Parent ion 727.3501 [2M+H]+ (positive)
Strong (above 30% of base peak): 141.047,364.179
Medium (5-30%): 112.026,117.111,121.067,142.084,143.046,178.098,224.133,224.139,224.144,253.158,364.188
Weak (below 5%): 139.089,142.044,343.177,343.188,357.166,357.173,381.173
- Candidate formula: C17H25N5O2S
- Major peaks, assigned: 224.139 C11H18N3O2+; 178.098 C9H12N3O+; 141.047 C6H9N2S+
- Present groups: lactam, methoxy, secondary amine, pyrazole, thiazole
- Molecular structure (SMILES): COCCN1C(=O)CC(CNCc2cnc(C)s2)C1c1cnn(C)c1
- Which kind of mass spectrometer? Bruker timsTOF Pro 2
- CE: 20/40/60 eV combined
- CCS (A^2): 267.1
